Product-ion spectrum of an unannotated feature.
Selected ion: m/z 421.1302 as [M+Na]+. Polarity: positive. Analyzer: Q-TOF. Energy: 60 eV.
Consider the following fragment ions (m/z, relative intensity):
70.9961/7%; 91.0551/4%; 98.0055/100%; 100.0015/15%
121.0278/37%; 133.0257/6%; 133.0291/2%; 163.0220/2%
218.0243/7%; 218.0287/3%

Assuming [M+Na]+, what neutral mass results? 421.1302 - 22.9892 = 398.1410 Da.
151 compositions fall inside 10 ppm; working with C20H22N4O3S (-0.7 ppm; RDBE 12).
Identify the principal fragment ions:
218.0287 C11H8NO2S+, loss of C9H14N3NaO
121.0278 C7H5O2+, loss of C13H17N4NaOS
98.0055 C4H4NS+, loss of C16H18N3NaO3
91.0551 C7H7+, loss of C13H15N4NaO3S
Each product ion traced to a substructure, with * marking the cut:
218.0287 *C(=O)c1ccc(OCc2cscn2)cc1
121.0278 *Oc1ccc(C(*)=O)cc1
98.0055 *Cc1cscn1
Confirmed: Cc1nc(C2(NC(=O)c3ccc(OCc4cscn4)cc3)CCCCC2)no1 (C20H22N4O3S).
